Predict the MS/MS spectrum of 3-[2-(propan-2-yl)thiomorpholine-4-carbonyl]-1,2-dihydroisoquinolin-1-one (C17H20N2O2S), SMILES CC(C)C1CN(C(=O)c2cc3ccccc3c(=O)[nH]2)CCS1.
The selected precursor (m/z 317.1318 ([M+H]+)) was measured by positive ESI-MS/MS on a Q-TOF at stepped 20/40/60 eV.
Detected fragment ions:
{"masses": [317.132,172.040,144.045,117.034,89.039],
 "heights": [39,45,100,8,43],
 "ann": ["C17H21N2O2S+","C10H6NO2+","C9H6NO+","",""]}
